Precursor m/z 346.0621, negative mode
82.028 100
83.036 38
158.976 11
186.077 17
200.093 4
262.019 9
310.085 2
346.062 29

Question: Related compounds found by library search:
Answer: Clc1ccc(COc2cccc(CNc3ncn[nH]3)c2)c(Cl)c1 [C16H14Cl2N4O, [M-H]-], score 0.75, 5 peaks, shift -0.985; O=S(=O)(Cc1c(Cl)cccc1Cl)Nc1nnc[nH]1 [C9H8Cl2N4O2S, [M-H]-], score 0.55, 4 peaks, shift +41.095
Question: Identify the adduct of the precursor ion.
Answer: [M-H]-
Question: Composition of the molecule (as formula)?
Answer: C16H15Cl2N5
Question: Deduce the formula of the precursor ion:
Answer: C16H14Cl2N5-
Question: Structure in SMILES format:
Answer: Clc1cccc(Cl)c1CNc1ccc(CNc2ncn[nH]2)cc1
Question: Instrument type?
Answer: Orbitrap ID-X
Question: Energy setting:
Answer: 30% (normalized)
